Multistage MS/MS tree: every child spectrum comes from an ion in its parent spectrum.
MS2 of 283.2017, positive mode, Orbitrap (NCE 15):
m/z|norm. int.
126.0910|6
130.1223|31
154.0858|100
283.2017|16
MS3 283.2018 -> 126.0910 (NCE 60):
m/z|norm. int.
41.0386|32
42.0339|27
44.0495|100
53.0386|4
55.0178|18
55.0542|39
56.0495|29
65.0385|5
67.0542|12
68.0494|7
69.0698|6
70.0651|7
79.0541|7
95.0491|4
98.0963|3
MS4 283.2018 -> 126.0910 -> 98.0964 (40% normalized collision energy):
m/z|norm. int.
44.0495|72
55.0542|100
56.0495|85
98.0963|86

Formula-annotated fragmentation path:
C15H27N2O3+ -(C8H15NO2)-> C7H12NO+ -(CO)-> C6H12N+
Adduct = [M+H]+
Formula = C15H26N2O3
Smiles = O=C1CCCCCN1CC(=O)N1CCCCC1CCO
